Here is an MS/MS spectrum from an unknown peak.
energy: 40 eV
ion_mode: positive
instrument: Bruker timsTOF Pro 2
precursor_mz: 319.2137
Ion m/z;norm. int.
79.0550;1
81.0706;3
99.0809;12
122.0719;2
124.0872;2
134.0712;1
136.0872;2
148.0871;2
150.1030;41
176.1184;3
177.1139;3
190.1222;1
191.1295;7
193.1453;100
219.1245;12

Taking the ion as [M+H]+, the neutral mass is 319.2137 - 1.0073 = 318.2064 Da.
Exam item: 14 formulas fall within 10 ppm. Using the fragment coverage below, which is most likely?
C15H31N2O3P -2.5 ppm, 99%
C17H26N4O2 +2.7 ppm, 100%
C16H31ClN2O2 -3.1 ppm, 99%
In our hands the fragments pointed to C17H26N4O2: +2.7 ppm, RDBE 7.
Here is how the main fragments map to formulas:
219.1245 C11H15N4O+, loss of C6H12O
193.1453 C10H17N4+, loss of C7H10O2
191.1295 C10H15N4+, loss of C7H12O2
177.1139 C9H13N4+, loss of C8H14O2
176.1184 C10H14N3+, loss of C7H13NO2
150.1030 C8H12N3+, loss of C9H15NO2
99.0809 C6H11O+, loss of C11H16N4O
The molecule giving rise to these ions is CC1OCCCC1C(=O)N1CCN(c2cc(C3CC3)n[nH]2)CC1 (C17H26N4O2).
